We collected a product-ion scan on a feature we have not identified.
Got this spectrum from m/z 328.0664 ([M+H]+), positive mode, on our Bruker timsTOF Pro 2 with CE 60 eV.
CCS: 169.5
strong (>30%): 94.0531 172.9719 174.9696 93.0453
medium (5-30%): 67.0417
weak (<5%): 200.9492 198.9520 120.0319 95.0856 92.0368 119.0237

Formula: C13H18BrN3O2
Smiles: O=C(NCC1(O)CCCCC1)Nc1ccncc1Br
